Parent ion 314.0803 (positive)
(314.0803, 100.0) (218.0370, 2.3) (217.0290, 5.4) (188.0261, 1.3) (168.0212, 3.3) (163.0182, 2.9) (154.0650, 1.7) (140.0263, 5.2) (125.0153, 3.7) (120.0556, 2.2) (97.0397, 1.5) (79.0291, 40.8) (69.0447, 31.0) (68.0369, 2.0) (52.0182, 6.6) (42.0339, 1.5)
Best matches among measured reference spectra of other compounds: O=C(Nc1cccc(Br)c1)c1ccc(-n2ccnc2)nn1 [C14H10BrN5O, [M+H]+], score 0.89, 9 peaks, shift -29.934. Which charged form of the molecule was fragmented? [M+H]+. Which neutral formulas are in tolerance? C15H12ClN5O (0.0 ppm), C7H14Cl2FN9 (-1.0 ppm), C9H17Cl2F4N3 (-1.7 ppm), C7H15F4N3O4S (+3.5 ppm); 29 CHNOPSFCl formulas within 5 ppm. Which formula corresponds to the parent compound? C15H12ClN5O. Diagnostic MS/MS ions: 125.0153 = chlorobenzyl. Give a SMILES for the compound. Cc1c(Cl)cccc1NC(=O)c1ccc(-n2ccnc2)nn1. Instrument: Orbitrap ID-X, MSn scans merged into one pseudo-MS2. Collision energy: merged NCE 20/40/45/60.
